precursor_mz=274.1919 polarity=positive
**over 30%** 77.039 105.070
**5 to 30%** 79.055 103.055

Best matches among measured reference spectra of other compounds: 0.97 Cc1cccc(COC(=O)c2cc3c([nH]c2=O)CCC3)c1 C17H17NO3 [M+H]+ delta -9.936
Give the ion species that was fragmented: [M+H]+
Neutral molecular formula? C16H23N3O
What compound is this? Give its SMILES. CCN(Cc1nnc(C(C)C)o1)Cc1ccccc1C
Instrument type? Bruker timsTOF Pro 2
CE: 60 eV
CCS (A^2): 168.6
